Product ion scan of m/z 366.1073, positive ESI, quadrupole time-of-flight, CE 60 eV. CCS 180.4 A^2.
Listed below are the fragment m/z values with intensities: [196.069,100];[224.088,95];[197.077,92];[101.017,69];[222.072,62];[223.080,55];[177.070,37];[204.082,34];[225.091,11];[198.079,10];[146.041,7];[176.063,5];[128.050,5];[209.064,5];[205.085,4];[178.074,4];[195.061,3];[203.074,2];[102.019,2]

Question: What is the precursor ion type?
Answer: [M+H]+
Question: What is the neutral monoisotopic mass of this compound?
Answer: 365.0998
Question: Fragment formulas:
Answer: 224.088 C15H11FN+, 223.080 C15H10FN+, 222.072 C15H9FN+, 209.064 C14H8FN+, 177.070 C14H9+
Question: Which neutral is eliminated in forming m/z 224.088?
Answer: C5H6N2OS
Question: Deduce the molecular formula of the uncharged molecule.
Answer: C20H16FN3OS
Question: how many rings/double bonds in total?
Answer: 14
Question: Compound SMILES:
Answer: O=C(CCc1c(-c2ccc(F)cc2)[nH]c2ccccc12)Nc1nccs1
